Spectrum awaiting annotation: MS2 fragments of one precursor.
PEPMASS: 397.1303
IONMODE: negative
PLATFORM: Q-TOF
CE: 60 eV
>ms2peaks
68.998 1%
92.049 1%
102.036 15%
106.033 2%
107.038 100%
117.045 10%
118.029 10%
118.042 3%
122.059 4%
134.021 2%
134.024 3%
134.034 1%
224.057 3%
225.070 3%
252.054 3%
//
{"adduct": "[M-H]-", "formula": "C23H18N4O3", "smiles": "COc1cccc(NC(=O)c2ccccc2NC(=O)c2cnc3ccccc3n2)c1"}
